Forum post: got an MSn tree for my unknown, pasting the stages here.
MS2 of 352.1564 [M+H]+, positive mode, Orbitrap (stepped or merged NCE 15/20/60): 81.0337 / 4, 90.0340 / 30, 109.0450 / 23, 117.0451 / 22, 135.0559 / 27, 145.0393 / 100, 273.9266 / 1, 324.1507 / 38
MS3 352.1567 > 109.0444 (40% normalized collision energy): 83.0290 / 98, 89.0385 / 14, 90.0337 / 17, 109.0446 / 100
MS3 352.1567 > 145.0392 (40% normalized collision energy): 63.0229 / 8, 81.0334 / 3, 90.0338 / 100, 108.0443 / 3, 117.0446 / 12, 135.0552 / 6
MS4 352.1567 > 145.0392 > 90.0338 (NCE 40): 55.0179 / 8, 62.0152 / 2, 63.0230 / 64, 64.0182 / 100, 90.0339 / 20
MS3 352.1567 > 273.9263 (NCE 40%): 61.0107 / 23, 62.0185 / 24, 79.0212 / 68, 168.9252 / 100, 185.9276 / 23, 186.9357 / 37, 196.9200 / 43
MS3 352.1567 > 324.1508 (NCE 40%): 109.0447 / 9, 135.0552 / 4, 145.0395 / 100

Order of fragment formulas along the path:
C19H19FN5O+ -(C12H13N5O)-> C7H6F+
C19H19FN5O+ -(N2)-> C19H19FN3O+
1. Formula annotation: C19H18FN5O
2. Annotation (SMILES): O=C(c1cccc(-n2cnnn2)c1)N1CCCC1Cc1ccc(F)cc1
